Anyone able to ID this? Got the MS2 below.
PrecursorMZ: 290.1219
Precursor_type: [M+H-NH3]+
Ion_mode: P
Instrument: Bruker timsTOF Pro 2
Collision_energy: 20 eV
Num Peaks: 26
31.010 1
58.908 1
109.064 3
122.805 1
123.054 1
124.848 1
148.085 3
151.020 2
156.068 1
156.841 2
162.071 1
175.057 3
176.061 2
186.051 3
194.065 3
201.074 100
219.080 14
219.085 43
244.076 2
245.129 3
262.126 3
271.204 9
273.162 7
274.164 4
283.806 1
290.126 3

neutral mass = 306.1402
precursor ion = C16H20NO2S+
fragments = 219.085 C13H15OS+; 201.074 C13H13S+; 186.051 C12H10S+
formula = C16H22N2O2S
rdbe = 7
groups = amide; thioether; benzene ring
smiles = Cc1ccc(SC2CCCC2)c(C(=O)NC(C)C(N)=O)c1
name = (2S)-2-{[2-(cyclopentylsulfanyl)-5-methylphenyl]formamido}propanamide
